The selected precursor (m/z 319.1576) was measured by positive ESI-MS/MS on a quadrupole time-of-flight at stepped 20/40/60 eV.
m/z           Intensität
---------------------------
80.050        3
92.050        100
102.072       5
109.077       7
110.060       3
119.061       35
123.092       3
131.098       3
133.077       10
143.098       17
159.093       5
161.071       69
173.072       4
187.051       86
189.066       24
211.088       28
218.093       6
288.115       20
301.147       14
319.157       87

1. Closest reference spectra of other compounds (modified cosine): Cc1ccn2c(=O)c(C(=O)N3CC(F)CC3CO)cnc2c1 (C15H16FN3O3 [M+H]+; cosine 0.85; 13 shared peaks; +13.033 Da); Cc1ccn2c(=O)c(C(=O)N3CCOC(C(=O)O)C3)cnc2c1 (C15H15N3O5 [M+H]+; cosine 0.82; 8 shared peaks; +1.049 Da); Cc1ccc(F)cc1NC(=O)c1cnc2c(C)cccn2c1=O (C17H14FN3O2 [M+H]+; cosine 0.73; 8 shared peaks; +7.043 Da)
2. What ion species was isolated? [M+H]+
3. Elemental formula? C16H19FN4O2
4. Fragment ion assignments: 189.066 C10H9N2O2+, 187.051 C10H7N2O2+, 161.071 C9H9N2O+, 119.061 C7H7N2+, 92.050 C6H6N+
5. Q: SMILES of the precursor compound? CNCC1CC(F)CN1C(=O)c1cnc2ccc(C)cn2c1=O
